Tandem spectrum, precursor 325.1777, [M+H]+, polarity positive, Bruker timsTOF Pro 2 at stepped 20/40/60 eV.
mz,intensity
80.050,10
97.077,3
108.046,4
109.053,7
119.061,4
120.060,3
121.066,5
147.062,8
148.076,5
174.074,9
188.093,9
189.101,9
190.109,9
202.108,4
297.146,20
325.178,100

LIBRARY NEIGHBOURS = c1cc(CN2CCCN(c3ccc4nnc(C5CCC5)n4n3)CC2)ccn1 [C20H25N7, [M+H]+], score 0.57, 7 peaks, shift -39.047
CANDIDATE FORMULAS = C14H29FN2OS2 (-0.3 ppm), C9H22ClFN10 (+0.9 ppm), C17H20N6O (+1.7 ppm), C16H25ClN4O (-3.9 ppm), C21H24O3 (-6.5 ppm); 34 CHNOPSFCl formulas within 10 ppm
FORMULA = C17H20N6O
RDBE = 11
SMILES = CCOc1cc(CNc2cncc(-n3nc(C)cc3C)n2)ccn1
